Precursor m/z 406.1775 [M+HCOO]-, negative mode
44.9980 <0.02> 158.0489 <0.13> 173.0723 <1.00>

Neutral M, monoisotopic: 361.1790. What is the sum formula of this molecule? C22H23N3O2. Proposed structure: Cn1c(=O)ccc2ccc(NC(=O)NC3(C)CCCc4ccccc43)cc21. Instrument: Orbitrap ID-X. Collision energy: NCE 60.
